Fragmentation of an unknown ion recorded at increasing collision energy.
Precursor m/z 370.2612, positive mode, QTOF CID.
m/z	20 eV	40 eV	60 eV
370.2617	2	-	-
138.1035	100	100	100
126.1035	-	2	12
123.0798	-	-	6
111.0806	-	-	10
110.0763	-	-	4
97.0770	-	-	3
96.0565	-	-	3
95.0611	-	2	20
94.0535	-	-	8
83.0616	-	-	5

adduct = [M+H]+
formula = C21H31N5O
smiles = CN(C)c1ncc(CNC2CCN(C(=O)CCc3ccccc3)CC2)n1C
